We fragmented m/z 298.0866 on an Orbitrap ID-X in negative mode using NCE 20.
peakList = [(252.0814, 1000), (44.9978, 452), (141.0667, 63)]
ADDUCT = [M+HCOO]-
FORMULA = C11H15N3O2S
SMILES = Cc1ncsc1CNC(=O)C1CCNC(=O)C1
